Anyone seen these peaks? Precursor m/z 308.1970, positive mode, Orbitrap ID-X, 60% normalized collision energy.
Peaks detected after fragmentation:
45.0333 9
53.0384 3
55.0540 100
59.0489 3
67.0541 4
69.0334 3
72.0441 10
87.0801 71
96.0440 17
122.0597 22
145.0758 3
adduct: [M+H]+
neutral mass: 307.1896
precursor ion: C16H26N3O3+
fragments: 145.0758 C9H9N2+, 122.0597 C7H8NO+, 96.0440 C5H6NO+, 87.0801 C5H11O+, 72.0441 C3H6NO+, 67.0541 C5H7+, 55.0540 C4H7+, 45.0333 C2H5O+
formula: C16H25N3O3
smiles: O=C(N1CCCC(c2noc(C3CC3)n2)C1)C(C)(C)COC
